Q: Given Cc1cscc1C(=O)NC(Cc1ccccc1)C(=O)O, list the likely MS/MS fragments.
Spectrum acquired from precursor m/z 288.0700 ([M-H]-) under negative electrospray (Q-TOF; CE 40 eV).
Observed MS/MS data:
MINOR (below 5%): 103.056 [C8H7-]; 116.049 [C8H6N-]; 153.025 [C7H7NOS-]; 210.092 | INTERMEDIATE (5-30%): 91.056 [C7H7-]; 118.066 [C8H8N-]; 124.022 [C6H6NS-] | DOMINANT (above 30% of base peak): 97.012 [C5H5S-]
CCS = 167.8
